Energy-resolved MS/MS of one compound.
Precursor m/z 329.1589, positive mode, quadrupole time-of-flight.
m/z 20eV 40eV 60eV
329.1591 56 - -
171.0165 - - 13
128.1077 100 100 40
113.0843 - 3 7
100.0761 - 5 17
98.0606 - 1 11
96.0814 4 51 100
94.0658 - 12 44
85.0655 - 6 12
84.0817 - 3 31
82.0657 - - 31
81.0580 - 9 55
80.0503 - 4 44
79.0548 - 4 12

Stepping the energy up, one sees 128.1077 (C7H14NO+) lose its lead to 96.0814 (C6H10N+).
Adduct: [M+H]+
Fragments: 171.0165 C7H2F3N2+, 128.1077 C7H14NO+, 100.0761 C5H10NO+, 98.0606 C5H8NO+, 96.0814 C6H10N+, 85.0655 C5H9O+, 84.0817 C5H10N+, 82.0657 C5H8N+
Formula: C15H19F3N4O
Smiles: COC1CC(CN(C)c2nc(C(F)(F)F)ccc2C#N)N(C)C1
